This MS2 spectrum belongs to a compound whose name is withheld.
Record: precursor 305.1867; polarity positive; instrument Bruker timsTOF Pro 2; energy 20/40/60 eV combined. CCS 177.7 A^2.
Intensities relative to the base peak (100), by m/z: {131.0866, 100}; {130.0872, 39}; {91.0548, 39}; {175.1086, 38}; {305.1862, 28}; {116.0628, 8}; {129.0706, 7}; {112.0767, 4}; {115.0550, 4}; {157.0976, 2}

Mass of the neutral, [M+H]+ basis: 305.1867 - 1.0073 = 304.1794 Da
Formula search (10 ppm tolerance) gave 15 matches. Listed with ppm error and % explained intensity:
C17H24N2O3 +2.4 ppm, 100%
C15H21FN6 -5.8 ppm, 65%
C11H25N6O2P +5.8 ppm, 38%
Peak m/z 130.0872 is consistent with C6H12NO2+, a subformula of C17H24N2O3 but not of C15H21FN6.
Final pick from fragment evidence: C17H24N2O3, at +2.4 ppm, RDBE 7.
With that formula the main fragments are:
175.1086 C7H15N2O3+, loss of C10H10
131.0866 C10H11+, loss of C7H14N2O3
130.0872 C6H12NO2+, loss of C11H13NO
116.0628 C9H8+, loss of C8H17N2O3
91.0548 C7H7+, loss of C10H18N2O3; benzyl/tropylium
The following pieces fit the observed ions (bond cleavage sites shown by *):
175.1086 *NC(=O)CN1CC(O)CC1CO
131.0866 *C1CCCc2ccccc21
130.0872 *CN1CC(O)CC1CO
116.0628 *CCCc1ccccc1*
It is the C17H24N2O3 compound drawn as O=C(CN1CC(O)CC1CO)NC1CCCc2ccccc21.
Record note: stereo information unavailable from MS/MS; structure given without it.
